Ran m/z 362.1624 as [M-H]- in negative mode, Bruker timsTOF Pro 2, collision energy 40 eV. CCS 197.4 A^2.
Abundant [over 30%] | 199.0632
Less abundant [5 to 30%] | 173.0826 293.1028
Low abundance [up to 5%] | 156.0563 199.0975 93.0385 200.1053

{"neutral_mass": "363.1695", "formula": "C20H21N5O2", "fragments": "199.0632 C10H7N4O-; 173.0826 C9H9N4-; 156.0563 C9H6N3-", "groups": "amide, aniline nitrogen, benzene ring, morpholine", "smiles": "Cc1nc(-c2cccc(NC(=O)c3ccccc3N3CCOCC3)c2)n[nH]1"}
